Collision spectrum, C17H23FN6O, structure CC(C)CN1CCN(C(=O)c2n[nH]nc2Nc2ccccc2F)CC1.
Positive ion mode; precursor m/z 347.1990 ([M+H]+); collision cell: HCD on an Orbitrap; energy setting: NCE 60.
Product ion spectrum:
Ion m/z,I(rel) [%],annotation
44.0495,19,C2H6N+
56.0494,15,C3H6N+
57.0698,36,C4H9+
70.0650,11,C4H8N+
87.0916,27,C4H11N2+
100.1120,16,C6H14N+
122.0400,26,
124.0556,10,
129.0447,16,
143.1543,19,C8H19N2+
149.0509,100,
150.0349,67,
177.0460,55,
179.0616,20,
205.0521,37,C9H6FN4O+
248.0943,45,C11H11FN5O+
